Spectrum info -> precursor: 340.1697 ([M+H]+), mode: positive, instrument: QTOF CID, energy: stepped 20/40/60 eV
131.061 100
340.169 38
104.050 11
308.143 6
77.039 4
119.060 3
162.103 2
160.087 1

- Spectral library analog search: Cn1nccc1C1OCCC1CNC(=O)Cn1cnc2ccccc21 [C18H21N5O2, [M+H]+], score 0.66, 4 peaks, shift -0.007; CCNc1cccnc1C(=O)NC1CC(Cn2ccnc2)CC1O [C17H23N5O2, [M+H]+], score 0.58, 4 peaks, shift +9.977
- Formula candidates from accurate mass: C16H25N3O3S (+2.2 ppm), C12H25N3O8 (-5.1 ppm), C13H23F2N3O5 (+5.4 ppm), C14H24F3N3OS (+9.5 ppm); 42 CHNOPSFCl formulas within 10 ppm
- What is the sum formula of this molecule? C16H25N3O3S
- Note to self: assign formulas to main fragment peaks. 308.143 C15H22N3O2S+; 131.061 C8H7N2+; 77.039 C6H5+
- What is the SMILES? C(C)(C)CC(CS(=O)(=O)N(C)Cc1nc2ccccc2[nH]1)OC
